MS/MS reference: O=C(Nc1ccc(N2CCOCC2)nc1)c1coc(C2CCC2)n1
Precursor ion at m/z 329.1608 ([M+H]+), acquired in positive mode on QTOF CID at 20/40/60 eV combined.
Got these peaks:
<masses>329.161 301.130 257.104 206.093 162.067 122.024 119.024 96.045</masses>
<heights>100 31 11 19 45 8 7 15</heights>
<annotation>"C17H21N4O3+" "C15H17N4O3+" "C13H13N4O2+" "C10H12N3O2+" "C8H8N3O+" "C6H4NO2+" "C6H3N2O+" "C5H6NO+"</annotation>
CCS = 188.0
